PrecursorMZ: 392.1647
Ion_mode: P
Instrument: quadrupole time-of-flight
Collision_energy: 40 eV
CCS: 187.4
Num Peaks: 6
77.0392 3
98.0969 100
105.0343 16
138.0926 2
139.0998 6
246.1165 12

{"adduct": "[M+H]+", "neutral_mass": "391.1566", "formula": "C19H25N3O4S", "fragments": "246.1165 C11H20NO3S+; 105.0343 C7H5O+; 98.0969 C6H12N+", "diagnostic_ions": "77.0392 = phenyl", "smiles": "c1ccccc1-c1nc(C2CCCCCN2C(=O)CS(=O)(=O)CCC)no1"}
